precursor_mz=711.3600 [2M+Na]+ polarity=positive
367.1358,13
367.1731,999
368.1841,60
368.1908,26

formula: C18H24N4O3
instrument: Bruker timsTOF Pro 2
collision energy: 20 eV
ccs: 262.4
